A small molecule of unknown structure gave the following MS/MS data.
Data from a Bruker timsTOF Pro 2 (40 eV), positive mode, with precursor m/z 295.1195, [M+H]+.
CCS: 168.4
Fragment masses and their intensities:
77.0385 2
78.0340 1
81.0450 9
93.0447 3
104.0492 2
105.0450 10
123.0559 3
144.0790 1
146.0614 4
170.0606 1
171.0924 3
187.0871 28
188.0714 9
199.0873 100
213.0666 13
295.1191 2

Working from [M+H]+: M = 295.1195 - 1.0073 = 294.1122 Da.
Mass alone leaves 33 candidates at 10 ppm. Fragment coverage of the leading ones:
C8H16ClFN8O +0.9 ppm, 93%
C16H14N4O2 +1.9 ppm, 96%
C13H15FN4O3 -2.0 ppm, 91%
C14H19N2O3P -3.8 ppm, 89%
C9H19N4O5P +9.9 ppm, 91%
Fragment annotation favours C16H14N4O2, with a +1.9 ppm error and RDBE of 12.
Assigned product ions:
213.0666 C12H9N2O2+, loss of C4H6N2
199.0873 C12H11N2O+, loss of C4H4N2O
187.0871 C11H11N2O+, loss of C5H4N2O
105.0450 C6H5N2+, loss of C10H10N2O2
81.0450 C4H5N2+, loss of C12H10N2O2
Putative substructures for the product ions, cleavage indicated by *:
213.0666 *C(=O)Nc1ccnc(Oc2ccccc2)c1
187.0871 *Nc1ccnc(Oc2ccccc2)c1
81.0450 *Cn1cccn1
The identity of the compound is O=C(Cn1cccn1)Nc1ccnc(Oc2ccccc2)c1, formula C16H14N4O2.
